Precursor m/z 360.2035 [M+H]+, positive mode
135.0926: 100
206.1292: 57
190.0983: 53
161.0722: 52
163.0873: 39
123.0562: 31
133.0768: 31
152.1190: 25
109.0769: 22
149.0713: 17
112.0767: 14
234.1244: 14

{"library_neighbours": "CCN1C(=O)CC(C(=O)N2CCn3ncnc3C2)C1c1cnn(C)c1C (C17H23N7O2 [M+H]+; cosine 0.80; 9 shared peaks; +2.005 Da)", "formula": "C18H25N5O3", "fragments": "206.1292 C11H16N3O+, 190.0983 C10H12N3O+, 135.0926 C8H11N2+", "smiles": "CCc1onc(C)c1NC(=O)C1CC(=O)N(CC)C1c1cnn(C)c1C", "instrument": "Bruker timsTOF Pro 2", "collision_energy": "40 eV", "ccs": "185.2"}
